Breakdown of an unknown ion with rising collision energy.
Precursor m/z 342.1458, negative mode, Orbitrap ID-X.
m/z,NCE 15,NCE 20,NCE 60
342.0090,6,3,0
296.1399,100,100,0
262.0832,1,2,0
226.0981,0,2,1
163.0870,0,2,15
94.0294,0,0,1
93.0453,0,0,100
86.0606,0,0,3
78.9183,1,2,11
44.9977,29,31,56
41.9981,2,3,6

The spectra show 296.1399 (C17H18N3O2-) as the strongest signal at low energy, with 93.0453 (C5H5N2-) taking its place at high energy.
Q: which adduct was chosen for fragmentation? [M+HCOO]-
Identify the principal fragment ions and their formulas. 296.1399 C17H18N3O2-, 163.0870 C9H11N2O-, 93.0453 C5H5N2-
From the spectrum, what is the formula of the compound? C17H19N3O2
What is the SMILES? CC(C)C(=O)Nc1cc(C(=O)NCc2ccccc2)ccn1
